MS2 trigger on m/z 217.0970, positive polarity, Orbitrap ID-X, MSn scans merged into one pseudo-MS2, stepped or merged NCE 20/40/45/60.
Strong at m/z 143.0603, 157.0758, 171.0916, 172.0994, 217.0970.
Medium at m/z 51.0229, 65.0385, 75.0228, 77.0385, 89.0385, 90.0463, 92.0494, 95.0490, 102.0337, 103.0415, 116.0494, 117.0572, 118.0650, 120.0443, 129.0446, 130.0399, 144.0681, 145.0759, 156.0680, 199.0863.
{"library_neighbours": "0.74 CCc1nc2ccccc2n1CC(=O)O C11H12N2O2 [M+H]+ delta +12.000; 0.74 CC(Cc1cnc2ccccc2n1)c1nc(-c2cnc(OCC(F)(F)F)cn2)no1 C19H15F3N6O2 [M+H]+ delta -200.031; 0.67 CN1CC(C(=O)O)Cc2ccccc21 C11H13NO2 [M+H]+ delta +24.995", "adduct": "[M+H]+", "formula": "C12H12N2O2", "diagnostic_ions": "77.0385 = phenyl", "smiles": "CC(Cc1cnc2ccccc2n1)C(=O)O"}
